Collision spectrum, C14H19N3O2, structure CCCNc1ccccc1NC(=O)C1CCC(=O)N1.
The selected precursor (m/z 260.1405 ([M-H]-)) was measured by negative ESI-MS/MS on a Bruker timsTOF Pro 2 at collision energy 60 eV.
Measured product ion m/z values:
BIG PEAKS (over 30%) | 117.0457 / 145.0767
MID-SIZE PEAKS (5 to 30%) | 106.0537 / 107.0619 / 130.0528 / 132.0325 / 133.0405 / 142.0404 / 157.0767
SMALL PEAKS (up to 5%) | 82.0297
